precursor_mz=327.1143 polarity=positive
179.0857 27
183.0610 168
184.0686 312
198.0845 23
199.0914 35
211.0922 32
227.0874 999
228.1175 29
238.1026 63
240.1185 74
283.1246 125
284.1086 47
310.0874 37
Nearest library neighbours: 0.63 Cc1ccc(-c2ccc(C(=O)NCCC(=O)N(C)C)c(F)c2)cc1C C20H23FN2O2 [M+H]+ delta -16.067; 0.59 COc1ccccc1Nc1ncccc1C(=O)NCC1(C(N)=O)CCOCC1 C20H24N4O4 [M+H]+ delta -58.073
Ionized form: [M+H-NH3]+
State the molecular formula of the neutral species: C18H18FN3O3
Main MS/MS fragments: 283.1246 C17H16FN2O+, 240.1185 C16H15FN+, 227.0874 C15H12FO+, 184.0686 C13H9F+, 183.0610 C13H8F+
Structure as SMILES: Cc1ccc(-c2ccc(C(=O)NC(C(N)=O)C(N)=O)c(F)c2)cc1C
Give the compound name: 2-({3-fluoro-3',4'-dimethyl-[1,1'-biphenyl]-4-yl}formamido)propanediamide
Which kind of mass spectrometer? Bruker timsTOF Pro 2
Energy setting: 20/40/60 eV combined
Collision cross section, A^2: 179.2
